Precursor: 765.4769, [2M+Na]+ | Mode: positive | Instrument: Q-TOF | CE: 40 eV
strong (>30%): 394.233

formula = C19H29N7O
